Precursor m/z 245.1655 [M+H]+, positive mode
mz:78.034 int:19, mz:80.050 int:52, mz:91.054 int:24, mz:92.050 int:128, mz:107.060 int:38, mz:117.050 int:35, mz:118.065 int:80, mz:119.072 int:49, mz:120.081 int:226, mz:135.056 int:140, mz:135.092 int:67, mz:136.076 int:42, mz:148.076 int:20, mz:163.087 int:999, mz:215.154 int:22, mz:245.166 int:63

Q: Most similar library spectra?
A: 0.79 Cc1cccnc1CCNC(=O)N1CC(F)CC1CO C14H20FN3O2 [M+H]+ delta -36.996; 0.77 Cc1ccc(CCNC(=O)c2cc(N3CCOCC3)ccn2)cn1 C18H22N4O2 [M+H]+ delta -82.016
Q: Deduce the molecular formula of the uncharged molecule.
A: C15H20N2O
Q: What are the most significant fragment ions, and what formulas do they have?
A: 163.087 C9H11N2O+, 135.092 C8H11N2+, 135.056 C7H7N2O+, 120.081 C8H10N+, 119.072 C8H9N+, 118.065 C8H8N+, 92.050 C6H6N+, 80.050 C5H6N+
Q: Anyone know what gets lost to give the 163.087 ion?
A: C6H10
Q: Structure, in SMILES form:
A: O=C(NC1CCCCC1)c1ccnc(C2CC2)c1
Q: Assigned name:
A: N-cyclohexyl-2-cyclopropylpyridine-4-carboxamide
Q: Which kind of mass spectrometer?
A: Bruker timsTOF Pro 2
Q: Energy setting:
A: 40 eV
Q: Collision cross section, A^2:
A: 168.0
